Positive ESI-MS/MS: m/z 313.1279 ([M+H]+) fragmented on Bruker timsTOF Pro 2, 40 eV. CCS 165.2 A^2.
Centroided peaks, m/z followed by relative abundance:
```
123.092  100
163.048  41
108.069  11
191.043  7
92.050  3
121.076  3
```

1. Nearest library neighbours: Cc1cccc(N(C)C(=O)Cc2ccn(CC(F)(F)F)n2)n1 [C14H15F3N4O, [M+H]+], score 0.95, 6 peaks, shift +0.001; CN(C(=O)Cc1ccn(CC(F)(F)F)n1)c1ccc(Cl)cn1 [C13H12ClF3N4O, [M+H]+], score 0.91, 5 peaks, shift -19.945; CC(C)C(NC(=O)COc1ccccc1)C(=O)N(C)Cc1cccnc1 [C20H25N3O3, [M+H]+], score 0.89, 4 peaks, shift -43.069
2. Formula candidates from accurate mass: C9H21N4O6P (+2.4 ppm), C14H15F3N4O (+2.7 ppm), C12H20N6S2 (+4.9 ppm), C10H22FN4O2PS (+6.8 ppm); 42 CHNOPSFCl formulas within 10 ppm
3. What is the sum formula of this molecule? C14H15F3N4O
4. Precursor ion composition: C14H16F3N4O+
5. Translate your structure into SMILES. c1cn(CC(F)(F)F)nc1CC(=O)N(C)c1ccc(C)cn1
